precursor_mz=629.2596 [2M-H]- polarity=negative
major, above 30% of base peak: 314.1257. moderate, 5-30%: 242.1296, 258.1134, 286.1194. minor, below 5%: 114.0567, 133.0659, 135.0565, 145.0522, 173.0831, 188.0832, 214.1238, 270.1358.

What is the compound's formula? C15H17N5O3
Fragment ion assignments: 314.1257 C15H16N5O3-, 145.0522 C7H5N4-, 114.0567 C5H8NO2-
Top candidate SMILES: CC(C(=O)N1CCC(C(=O)O)C1)n1nnc(-c2ccccc2)n1
Which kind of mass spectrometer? Bruker timsTOF Pro 2
CE: 20/40/60 eV combined
Collision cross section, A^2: 247.8
